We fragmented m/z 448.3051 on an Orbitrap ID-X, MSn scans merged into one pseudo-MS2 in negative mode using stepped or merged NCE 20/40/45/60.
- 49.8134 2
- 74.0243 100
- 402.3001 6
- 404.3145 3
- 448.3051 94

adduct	[M-H]-
formula	C26H43NO5
neutral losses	CH2O2 (formic acid (or H2O + CO)) to 402.3001
rdbe	6
class	Steroids and steroid derivatives / Bile acids, alcohols and derivatives
name	Glycodeoxycholic acid
smiles	CC(CCC(=O)NCC(=O)O)C1CCC2C3CCC4CC(O)CCC4(C)C3CC(O)C12C
